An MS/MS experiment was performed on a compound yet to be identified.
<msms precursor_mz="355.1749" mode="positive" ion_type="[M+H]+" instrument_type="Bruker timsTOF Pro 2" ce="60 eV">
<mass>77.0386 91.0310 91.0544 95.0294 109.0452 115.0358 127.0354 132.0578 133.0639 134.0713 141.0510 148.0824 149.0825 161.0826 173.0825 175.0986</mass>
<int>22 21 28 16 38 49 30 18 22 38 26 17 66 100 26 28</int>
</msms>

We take [M+H]+, so the intact neutral weighs 355.1749 - 1.0073 = 354.1676 Da.
51 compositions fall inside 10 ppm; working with C17H21F3N4O (+2.5 ppm; RDBE 8).
Observed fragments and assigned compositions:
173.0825 C9H9N4+, loss of C8H13F3O
161.0826 C8H9N4+, loss of C9H13F3O
149.0825 C7H9N4+, loss of C10H13F3O
141.0510 C8H7F2+, loss of C9H15FN4O
134.0713 C7H8N3+, loss of C10H14F3NO
127.0354 C7H5F2+, loss of C10H17FN4O
115.0358 C6H5F2+, loss of C11H17FN4O
91.0544 C7H7+, loss of C10H15F3N4O
77.0386 C6H5+, loss of C11H17F3N4O
Proposed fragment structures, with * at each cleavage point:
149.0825 *N(*)c1nnc(C)c(C)c1C#N
134.0713 *c1nnc(C)c(C)c1C#N
Record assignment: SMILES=Cc1nnc(N2CCC(C(F)(F)F)C3(CCOCC3)C2)c(C#N)c1C; formula=C17H21F3N4O
